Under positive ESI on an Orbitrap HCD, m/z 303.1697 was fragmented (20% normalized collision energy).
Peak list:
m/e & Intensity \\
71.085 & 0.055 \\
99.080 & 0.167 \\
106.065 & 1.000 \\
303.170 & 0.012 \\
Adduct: [M+H]+
Formula: C17H22N2O3
Fragments: 106.065 C7H8N+, 99.080 C6H11O+, 71.085 C5H11+
Rdbe: 8
Smiles: c1ccc(N(CN2C(=O)CCC2=O)C(=O)CCCCC)cc1
